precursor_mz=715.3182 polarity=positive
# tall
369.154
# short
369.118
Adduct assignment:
[2M+Na]+
Which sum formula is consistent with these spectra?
C17H22N4O4
Instrument:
Bruker timsTOF Pro 2
Which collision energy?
20 eV
Collision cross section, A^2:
261.7
